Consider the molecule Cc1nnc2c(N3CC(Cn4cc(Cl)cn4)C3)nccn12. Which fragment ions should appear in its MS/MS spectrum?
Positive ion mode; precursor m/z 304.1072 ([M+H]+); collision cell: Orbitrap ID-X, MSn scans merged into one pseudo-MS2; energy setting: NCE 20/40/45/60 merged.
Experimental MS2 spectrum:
MINOR (≤ 5 %)	80.049 107.060 112.050 115.006 134.071
INTERMEDIATE (5–30 %)	67.029 94.040 155.037 161.082 162.077
DOMINANT (> 30 %)	121.051 202.109 304.107
